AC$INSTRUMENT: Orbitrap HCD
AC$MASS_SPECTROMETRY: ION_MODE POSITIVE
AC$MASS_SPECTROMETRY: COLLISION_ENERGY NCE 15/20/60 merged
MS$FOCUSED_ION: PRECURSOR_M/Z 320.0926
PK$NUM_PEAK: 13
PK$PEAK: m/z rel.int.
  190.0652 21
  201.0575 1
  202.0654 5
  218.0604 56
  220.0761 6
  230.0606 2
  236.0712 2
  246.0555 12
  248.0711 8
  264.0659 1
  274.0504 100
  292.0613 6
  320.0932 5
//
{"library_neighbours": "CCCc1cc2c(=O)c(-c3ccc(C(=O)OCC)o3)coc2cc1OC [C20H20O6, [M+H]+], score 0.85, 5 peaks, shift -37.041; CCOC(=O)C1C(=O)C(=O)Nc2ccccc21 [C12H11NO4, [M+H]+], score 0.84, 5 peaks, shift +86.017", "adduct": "[M+H]+", "candidate_formulas": "C13H19Cl2N3O2 (-0.3 ppm), C11H15ClFN5O3 (+1.8 ppm), C19H13NO4 (+2.7 ppm), C11H17F4NO3S (-3.8 ppm), C9H11F6N5O (-4.6 ppm); 31 CHNOPSFCl formulas within 5 ppm", "formula": "C19H13NO4", "fragments": "292.0613 C17H10NO4+; 274.0504 C17H8NO3+; 248.0711 C16H10NO2+; 246.0555 C16H8NO2+; 220.0761 C15H10NO+; 218.0604 C15H8NO+; 202.0654 C15H8N+; 190.0652 C14H8N+", "rdbe": "14", "class": "Benzenoids / Anthracenes", "smiles": "CCOC(=O)c1c2c3c(cccc3[nH]c1=O)C(=O)c1ccccc1-2", "name": "NQDI-1"}
